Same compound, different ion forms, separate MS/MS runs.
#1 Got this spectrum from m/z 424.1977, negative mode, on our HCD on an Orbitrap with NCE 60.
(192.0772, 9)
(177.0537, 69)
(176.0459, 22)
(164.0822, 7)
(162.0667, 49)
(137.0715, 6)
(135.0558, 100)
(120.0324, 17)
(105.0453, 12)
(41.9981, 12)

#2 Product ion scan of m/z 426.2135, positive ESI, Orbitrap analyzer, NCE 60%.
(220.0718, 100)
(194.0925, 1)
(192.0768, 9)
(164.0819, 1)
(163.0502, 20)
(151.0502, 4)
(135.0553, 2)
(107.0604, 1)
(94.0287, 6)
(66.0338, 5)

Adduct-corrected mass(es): 425.2050 from 424.1977 as [M-H]-; 425.2062 from 426.2135 as [M+H]+.
{"formula": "C22H27N5O4", "fragments": "from the [M+H]+ precursor, 220.0718 C10H10N3O3+, 192.0768 C9H10N3O2+, 163.0502 C8H7N2O2+, 66.0338 C4H4N+", "smiles": "N1(CCc2ccc(NC(=O)c3cc4c(=O)n(C)c(=O)n(C)c4n3C)cc2)CCOCC1"}
